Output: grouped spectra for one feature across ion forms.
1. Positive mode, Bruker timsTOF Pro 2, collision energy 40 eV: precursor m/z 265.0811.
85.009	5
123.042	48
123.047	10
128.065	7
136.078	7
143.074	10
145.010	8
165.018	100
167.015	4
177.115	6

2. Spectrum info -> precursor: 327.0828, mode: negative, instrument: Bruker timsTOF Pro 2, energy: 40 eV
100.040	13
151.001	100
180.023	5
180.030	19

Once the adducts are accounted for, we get 282.0844 from 265.0811 as [M+H-H2O]+, 282.0846 from 327.0828 as [M+HCOO]-.
Formula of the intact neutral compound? C13H15FN2O2S. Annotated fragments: from the [M+H-H2O]+ precursor, 165.018 C9H6FS+, 145.010 C9H5S+. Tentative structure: CC(O)CNC(=O)NCc1cc2cc(F)ccc2s1. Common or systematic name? 1-[(5-fluoro-1-benzothiophen-2-yl)methyl]-3-[(2R)-2-hydroxypropyl]urea.
